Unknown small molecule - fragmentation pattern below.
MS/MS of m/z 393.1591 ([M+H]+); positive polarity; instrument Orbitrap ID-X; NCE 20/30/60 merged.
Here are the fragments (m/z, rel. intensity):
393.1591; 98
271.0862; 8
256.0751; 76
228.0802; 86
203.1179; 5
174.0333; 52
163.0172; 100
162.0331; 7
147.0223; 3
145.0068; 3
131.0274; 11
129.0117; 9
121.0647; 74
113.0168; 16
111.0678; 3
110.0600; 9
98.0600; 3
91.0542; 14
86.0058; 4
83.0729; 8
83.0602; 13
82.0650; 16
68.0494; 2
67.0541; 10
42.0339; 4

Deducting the [M+H]+ adduct from the precursor gives 393.1591 - 1.0073 = 392.1518 Da.
Q: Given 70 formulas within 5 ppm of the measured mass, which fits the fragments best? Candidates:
C18H24N4O4S 0.0 ppm, 100%
C16H18F2N8O2 -0.6 ppm, 92%
C19H17FN8O +2.3 ppm, 91%
C12H25N8O3PS +2.6 ppm, 100%
C15H25FN4O5S -2.9 ppm, 100%
Parsimony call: C18H24N4O4S (0.0 ppm, RDBE 9) beats C12H25N8O3PS, which covers the fragments equally but needs more heteroatom kinds.
Fragments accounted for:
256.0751 C10H14N3O3S+, loss of C8H11NO
228.0802 C9H14N3O2S+, loss of C9H11NO2
174.0333 C5H8N3O2S+, loss of C13H17NO2
121.0647 C8H9O+, loss of C10H16N4O3S
110.0600 C6H8NO+, loss of C12H17N3O3S
91.0542 C7H7+, loss of C11H18N4O4S; benzyl/tropylium
83.0602 C4H7N2+, loss of C14H18N2O4S
82.0650 C5H8N+, loss of C13H17N3O4S
67.0541 C5H7+, loss of C13H18N4O4S
Matched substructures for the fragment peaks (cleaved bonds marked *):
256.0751 *C(=O)C1CCN(S(=O)(=O)c2cn(C)cn2)CC1
228.0802 *C1CCN(S(=O)(=O)c2cn(C)cn2)CC1
121.0647 *Cc1cccc(OC)c1
110.0600 *C(=O)C1CCN(*)CC1
Identified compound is N-[(3-METHOXYPHENYL)METHYL]-1-[(1-METHYL-1H-IMIDAZOL-4-YL)SULFONYL]PIPERIDINE-4-CARBOXAMIDE; C18H24N4O4S; COc1cccc(CNC(=O)C2CCN(S(=O)(=O)c3cn(C)cn3)CC2)c1
